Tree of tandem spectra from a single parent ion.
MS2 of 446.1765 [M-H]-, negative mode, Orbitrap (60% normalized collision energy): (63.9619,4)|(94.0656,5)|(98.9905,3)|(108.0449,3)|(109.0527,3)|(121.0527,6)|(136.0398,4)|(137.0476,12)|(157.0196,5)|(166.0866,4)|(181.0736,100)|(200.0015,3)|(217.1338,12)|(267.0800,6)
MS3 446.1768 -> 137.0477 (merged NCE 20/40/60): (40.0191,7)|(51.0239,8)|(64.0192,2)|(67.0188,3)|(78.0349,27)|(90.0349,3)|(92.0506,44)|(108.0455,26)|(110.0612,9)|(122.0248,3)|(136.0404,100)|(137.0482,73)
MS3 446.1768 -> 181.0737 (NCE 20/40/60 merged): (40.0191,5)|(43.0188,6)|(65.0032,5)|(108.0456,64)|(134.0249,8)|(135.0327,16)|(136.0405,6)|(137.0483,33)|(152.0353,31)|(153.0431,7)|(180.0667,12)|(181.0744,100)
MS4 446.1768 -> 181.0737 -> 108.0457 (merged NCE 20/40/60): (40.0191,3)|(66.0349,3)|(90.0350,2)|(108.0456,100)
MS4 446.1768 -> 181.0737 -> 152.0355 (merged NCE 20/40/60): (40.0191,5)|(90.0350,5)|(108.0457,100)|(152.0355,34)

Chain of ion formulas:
C22H28N3O5S- -(C15H21N2O3S)-> C7H7NO2-
FORMULA	C22H29N3O5S
SMILES	CCOC(=O)c1c(C)[nH]c(C)c1S(=O)(=O)N1CCC(C(=O)NCc2ccccc2)CC1
NAME	ETHYL 4-{[4-(BENZYLCARBAMOYL)PIPERIDIN-1-YL]SULFONYL}-2,5-DIMETHYL-1H-PYRROLE-3-CARBOXYLATE
